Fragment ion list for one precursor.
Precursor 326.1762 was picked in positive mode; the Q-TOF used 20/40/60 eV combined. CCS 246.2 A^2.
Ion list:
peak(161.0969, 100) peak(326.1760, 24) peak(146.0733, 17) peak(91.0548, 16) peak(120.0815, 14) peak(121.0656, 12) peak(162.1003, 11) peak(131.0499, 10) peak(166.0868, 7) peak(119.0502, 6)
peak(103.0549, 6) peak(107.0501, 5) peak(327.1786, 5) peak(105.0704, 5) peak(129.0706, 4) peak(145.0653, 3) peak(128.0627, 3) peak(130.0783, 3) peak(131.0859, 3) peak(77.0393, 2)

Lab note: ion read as [M+H]+, so M = 326.1762 - 1.0073 = 325.1689 Da.
With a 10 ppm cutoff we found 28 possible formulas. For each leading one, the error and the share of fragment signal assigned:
C17H24FNO4 0.0 ppm, 93%
C20H23NO3 +3.5 ppm, 93%
C15H24ClN5O +6.1 ppm, 93%
Candidate C20H23NO3 preferred (+3.5 ppm, RDBE 10); candidates such as C17H24FNO4 achieve the same coverage only with more heteroatom kinds.
Product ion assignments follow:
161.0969 C11H13O+, loss of C9H11NO2
146.0733 C10H10O+, loss of C10H14NO2
121.0656 C8H9O+, loss of C12H15NO2
120.0815 C8H10N+, loss of C12H14O3; phenylalanine immonium
91.0548 C7H7+, loss of C13H17NO3; benzyl/tropylium
Assign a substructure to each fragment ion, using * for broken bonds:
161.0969 *C1CCc2c(cccc2OC)C1
146.0733 *Oc1cccc2c1CCC(*)C2
120.0815 *NC(*)Cc1ccccc1
91.0548 *Cc1ccccc1
Record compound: (2R)-2-[(5-methoxy-1,2,3,4-tetrahydronaphthalen-2-yl)amino]-3-phenylpropanoic acid [C20H23NO3] COc1cccc2c1CCC(NC(Cc1ccccc1)C(=O)O)C2
